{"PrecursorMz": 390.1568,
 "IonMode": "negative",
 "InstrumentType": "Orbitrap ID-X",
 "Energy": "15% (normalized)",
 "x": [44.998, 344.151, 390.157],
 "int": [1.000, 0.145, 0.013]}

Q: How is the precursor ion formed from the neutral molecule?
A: [M+HCOO]-
Q: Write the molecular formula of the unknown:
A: C19H23NO5
Q: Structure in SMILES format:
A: COc1ccc(CC(=O)NCC2(O)CCCc3occc32)cc1OC
